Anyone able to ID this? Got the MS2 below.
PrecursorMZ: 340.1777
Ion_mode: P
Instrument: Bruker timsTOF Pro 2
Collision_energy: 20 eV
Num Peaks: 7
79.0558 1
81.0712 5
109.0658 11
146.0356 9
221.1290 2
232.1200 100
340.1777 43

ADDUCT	[M+H]+
FORMULA	C18H21N5O2
SMILES	O=C(c1cnc2cccnn12)N1CCN(C(=O)C2CC23CCC3)CC1
